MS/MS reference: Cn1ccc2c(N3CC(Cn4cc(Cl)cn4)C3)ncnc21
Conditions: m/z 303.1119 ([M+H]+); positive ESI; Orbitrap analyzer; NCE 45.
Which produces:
LARGE (above 30% of base peak): 161.0822	201.1136
MEDIUM (5-30%): 155.0370	303.1126
SMALL (below 5%): 70.0650	115.0057	132.0558	186.0902
